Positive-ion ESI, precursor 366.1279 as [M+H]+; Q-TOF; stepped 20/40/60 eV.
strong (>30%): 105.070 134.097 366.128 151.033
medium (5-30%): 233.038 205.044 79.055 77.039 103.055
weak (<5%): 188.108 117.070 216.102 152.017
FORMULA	C20H19N3O2S
SMILES	O=C(Nc1ccc2scnc2c1)C1CC(=O)N(CCc2ccccc2)C1
